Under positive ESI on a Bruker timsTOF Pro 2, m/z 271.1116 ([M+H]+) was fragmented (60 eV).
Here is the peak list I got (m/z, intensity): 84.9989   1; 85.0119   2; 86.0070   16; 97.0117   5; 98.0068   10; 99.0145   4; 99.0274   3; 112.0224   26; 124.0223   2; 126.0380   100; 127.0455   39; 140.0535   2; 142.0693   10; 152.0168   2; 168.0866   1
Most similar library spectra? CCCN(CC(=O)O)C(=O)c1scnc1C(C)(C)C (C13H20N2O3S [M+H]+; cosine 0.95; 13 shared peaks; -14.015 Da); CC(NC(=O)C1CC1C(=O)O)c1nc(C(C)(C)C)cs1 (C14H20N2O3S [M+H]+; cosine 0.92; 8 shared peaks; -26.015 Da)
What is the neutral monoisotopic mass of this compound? 270.1038
Proposed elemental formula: C12H18N2O3S
Which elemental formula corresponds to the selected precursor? C12H19N2O3S+
Top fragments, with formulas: 142.0693 C7H12NS+, 127.0455 C6H9NS+, 126.0380 C6H8NS+, 86.0070 C3H4NS+
Double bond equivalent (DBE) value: 5
Connectivity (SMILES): CCC(NC(=O)c1scnc1C(C)(C)C)C(=O)O
